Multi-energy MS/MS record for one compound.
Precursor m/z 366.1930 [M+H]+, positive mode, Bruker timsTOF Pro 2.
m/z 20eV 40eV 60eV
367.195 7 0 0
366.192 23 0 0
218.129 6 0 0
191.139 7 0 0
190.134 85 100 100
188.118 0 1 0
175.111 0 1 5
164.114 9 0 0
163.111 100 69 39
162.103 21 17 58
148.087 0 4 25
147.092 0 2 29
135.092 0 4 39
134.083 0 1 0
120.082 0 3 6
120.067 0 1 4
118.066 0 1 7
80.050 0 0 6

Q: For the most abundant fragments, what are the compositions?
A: 190.134 C11H16N3+; 162.103 C9H12N3+; 148.087 C8H10N3+; 147.092 C9H11N2+; 135.092 C8H11N2+
Q: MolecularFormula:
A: C20H23N5O2
Q: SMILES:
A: C(C)(C(=O)N1CC(=O)Nc2ccccc21)N1CCc2cnc(CC)nc2C1
